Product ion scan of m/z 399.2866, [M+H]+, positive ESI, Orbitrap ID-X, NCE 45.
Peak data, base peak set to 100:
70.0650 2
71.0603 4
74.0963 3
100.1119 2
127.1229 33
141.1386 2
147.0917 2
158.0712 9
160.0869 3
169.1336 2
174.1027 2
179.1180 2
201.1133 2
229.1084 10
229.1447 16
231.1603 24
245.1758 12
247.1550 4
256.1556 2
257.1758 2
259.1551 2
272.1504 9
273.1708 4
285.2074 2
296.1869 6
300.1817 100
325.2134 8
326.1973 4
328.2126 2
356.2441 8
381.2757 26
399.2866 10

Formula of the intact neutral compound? C22H34N6O
MS2 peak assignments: 381.2757 C22H33N6+; 300.1817 C16H22N5O+; 272.1504 C14H18N5O+; 231.1603 C13H19N4+; 229.1447 C13H17N4+; 229.1084 C12H13N4O+; 158.0712 C9H8N3+; 127.1229 C7H15N2+
Neutral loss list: H2O (water) to 381.2757
Report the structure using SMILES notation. CCN(CC)c1nc(C(=O)N2CCN(CC(C)C)CC2)nc2nc(C)cc(C)c12
Proposed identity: N,N-DIETHYL-5,7-DIMETHYL-2-[4-(2-METHYLPROPYL)PIPERAZINE-1-CARBONYL]PYRIDO[2,3-D]PYRIMIDIN-4-AMINE
